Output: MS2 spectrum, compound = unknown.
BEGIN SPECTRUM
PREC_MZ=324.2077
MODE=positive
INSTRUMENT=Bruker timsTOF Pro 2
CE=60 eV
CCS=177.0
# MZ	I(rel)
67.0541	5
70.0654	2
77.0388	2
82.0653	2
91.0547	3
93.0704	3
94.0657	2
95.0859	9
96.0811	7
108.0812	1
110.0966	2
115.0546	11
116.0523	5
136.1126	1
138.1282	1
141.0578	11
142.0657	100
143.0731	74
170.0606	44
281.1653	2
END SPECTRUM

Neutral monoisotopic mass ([M+H]+): 324.2077 - 1.0073 = 323.2004 Da
Mass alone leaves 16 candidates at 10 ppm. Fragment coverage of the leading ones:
C17H26FN3O2 -1.5 ppm, 44%
C20H25N3O +2.0 ppm, 98%
C18H30NO2P -3.1 ppm, 44%
C10H23F2N9O +3.3 ppm, 54%
C13H22FN9 +6.8 ppm, 83%
Taking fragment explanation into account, C20H25N3O ranks highest (+2.0 ppm; RDBE 10).
Observed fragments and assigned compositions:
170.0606 C11H8NO+, loss of C9H18N2
143.0731 C10H9N+, loss of C10H17N2O
142.0657 C10H8N+, loss of C10H18N2O
141.0578 C10H7N+, loss of C10H19N2O
95.0859 C7H11+, loss of C13H15N3O
Interpreted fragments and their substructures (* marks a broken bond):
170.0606 *C(=O)Cc1cccc2ncccc12
143.0731 *Cc1cccc2ncccc12
142.0657 *Cc1cccc2ncccc12
141.0578 *Cc1cccc2ncccc12
The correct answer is 1-{8-methyl-1,8-diazaspiro[4.5]decan-1-yl}-2-(quinolin-5-yl)ethan-1-one, C20H25N3O, SMILES CN1CCC2(CCCN2C(=O)Cc2cccc3ncccc23)CC1.
